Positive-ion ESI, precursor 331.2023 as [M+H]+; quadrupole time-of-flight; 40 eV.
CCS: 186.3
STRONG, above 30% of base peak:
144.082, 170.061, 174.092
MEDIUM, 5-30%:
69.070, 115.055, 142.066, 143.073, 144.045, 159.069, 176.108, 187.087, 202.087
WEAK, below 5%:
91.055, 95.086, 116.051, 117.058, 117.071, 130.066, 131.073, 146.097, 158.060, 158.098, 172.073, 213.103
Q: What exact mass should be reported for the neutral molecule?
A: 330.1943
Q: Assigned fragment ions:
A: 202.087 C12H12NO2+, 187.087 C11H11N2O+, 174.092 C11H12NO+, 170.061 C11H8NO+, 144.082 C10H10N+
Q: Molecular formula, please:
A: C19H26N2O3
Q: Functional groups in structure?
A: amide; methoxy; benzene ring; indole
Q: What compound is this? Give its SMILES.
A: COCCn1c(C(=O)NC2CC(C)OC(C)C2)cc2ccccc21
